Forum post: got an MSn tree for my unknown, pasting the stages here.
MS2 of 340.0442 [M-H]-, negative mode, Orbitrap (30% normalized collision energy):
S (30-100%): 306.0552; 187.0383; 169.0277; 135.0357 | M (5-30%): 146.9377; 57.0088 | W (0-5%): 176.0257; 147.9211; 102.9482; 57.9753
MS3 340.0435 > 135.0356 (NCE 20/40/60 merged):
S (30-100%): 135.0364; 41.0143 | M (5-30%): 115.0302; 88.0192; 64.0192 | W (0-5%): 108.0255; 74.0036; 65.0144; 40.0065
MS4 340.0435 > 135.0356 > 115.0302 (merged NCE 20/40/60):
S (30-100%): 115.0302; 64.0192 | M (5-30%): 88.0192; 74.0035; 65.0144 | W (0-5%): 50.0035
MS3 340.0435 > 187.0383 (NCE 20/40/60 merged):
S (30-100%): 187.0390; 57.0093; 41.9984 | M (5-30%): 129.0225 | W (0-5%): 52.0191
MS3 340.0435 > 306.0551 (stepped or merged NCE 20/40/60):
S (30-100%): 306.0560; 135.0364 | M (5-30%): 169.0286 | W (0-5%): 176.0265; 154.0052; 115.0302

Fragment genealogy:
C13H12ClFN5OS- -(C7H4FNS)-> C6H8ClN4O-
C13H12ClFN5OS- -(H2S)-> C13H10ClFN5O-
formula: C13H13ClFN5OS
smiles: Cc1c(Cl)c(C(=O)NNC(=S)Nc2ccc(F)cc2)nn1C
